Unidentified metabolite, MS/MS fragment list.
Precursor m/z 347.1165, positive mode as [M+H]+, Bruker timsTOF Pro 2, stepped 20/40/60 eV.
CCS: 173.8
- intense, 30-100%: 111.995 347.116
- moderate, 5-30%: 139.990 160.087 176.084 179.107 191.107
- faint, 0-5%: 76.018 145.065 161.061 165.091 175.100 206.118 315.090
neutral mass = 346.1084
precursor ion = C18H20ClN2O3+
fragments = 191.107 C12H15O2+, 139.990 C6H3ClNO+, 111.995 C5H3ClN+
formula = C18H19ClN2O3
rdbe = 10
groups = amide, methoxy, benzene ring, pyridine, aryl chloride
smiles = COc1cc2c(cc1OC)CCN(C(=O)c1ccc(Cl)cn1)CC2
